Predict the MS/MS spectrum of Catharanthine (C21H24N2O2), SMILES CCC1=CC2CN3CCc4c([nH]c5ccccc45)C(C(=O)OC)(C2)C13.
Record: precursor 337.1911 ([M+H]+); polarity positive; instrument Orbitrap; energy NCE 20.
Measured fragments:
+++ over 30%: 144.081 [C10H10N+], 337.192 [C21H25N2O2+]
++ 5 to 30%: 93.070 [C7H9+], 165.091 [C10H13O2+], 173.108
